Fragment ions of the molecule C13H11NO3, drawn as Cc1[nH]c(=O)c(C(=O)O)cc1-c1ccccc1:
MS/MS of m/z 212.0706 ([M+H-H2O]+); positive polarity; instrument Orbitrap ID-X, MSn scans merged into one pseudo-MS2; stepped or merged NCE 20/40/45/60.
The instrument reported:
51.023 7
63.023 4
77.039 6
78.046 8
89.038 4
95.049 6
102.046 14
115.054 16
127.054 7
128.062 84
129.070 100
130.077 6
145.064 4
156.081 7
212.071 10
